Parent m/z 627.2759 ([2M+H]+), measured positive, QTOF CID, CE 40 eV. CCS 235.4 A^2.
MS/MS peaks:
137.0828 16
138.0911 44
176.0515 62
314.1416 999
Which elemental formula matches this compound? C16H16FN5O. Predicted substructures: tertiary amine, benzene ring, aryl fluoride. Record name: 5-(4-fluorophenyl)-2-({3-methyl-5H,6H,7H,8H-[1,2,4]triazolo[4,3-a]pyrazin-7-yl}methyl)-1,3-oxazole. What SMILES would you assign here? Cc1nnc2n1CCN(Cc1ncc(-c3ccc(F)cc3)o1)C2.
